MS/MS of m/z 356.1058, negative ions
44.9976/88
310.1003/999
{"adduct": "[M+HCOO]-", "formula": "C19H18ClNO", "fragments": "310.1003 C19H17ClNO-", "neutral_losses": "CH2O2 (formic acid from the adduct) to 310.1003", "smiles": "O=C1C=C(NCc2ccccc2)CC(c2ccc(Cl)cc2)C1", "name": "3-(benzylamino)-5-(4-chlorophenyl)cyclohex-2-en-1-one", "instrument": "Orbitrap ID-X", "collision_energy": "NCE 15%"}
